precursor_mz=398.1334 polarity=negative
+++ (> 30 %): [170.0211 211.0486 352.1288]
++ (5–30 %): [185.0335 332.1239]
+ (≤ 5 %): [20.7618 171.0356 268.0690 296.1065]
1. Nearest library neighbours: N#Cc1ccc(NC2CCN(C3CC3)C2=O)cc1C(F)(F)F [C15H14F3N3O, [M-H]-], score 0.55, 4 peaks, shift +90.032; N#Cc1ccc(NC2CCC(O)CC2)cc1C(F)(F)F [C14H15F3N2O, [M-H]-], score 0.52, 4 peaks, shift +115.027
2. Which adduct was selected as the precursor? [M+HCOO]-
3. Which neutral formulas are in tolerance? C17H18F3N3O2 (+0.2 ppm), C16H29Cl2NOS (+1.4 ppm), C16H23ClF3NO2 (-4.9 ppm), C17H21F2N3OS (-6.1 ppm); 65 CHNOPSFCl formulas within 10 ppm
4. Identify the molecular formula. C17H18F3N3O2
5. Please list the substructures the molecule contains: lactam; aniline nitrogen; nitrile; benzene ring; trifluoromethyl
6. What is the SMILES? N#Cc1ccc(NC2CCN(C3CCOCC3)C2=O)cc1C(F)(F)F
7. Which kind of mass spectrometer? Bruker timsTOF Pro 2
8. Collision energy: 40 eV
9. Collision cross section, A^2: 259.4
